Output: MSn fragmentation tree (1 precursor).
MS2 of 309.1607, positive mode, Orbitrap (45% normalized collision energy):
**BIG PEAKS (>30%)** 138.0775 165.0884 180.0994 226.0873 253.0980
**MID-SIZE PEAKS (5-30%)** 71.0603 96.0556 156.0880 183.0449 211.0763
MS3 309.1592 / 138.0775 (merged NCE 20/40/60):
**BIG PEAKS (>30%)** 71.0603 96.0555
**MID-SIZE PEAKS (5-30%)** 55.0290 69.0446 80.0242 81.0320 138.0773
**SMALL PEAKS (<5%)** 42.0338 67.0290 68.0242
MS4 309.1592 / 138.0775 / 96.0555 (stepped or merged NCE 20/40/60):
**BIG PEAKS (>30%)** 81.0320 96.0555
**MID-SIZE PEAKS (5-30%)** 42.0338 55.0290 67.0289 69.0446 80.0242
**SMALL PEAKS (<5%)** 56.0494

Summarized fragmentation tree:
C12H21N8S+, minus C7H13N3S gives C5H8N5+, minus CH2N2 gives C4H6N3+
Adduct	[M+H]+
Formula	C12H20N8S
Smiles	CCC(C)Nc1nc(N(C)C)nc(-n2cnc(SC)n2)n1
Name	N4-(BUTAN-2-YL)-N2,N2-DIMETHYL-6-[3-(METHYLSULFANYL)-1H-1,2,4-TRIAZOL-1-YL]-1,3,5-TRIAZINE-2,4-DIAMINE
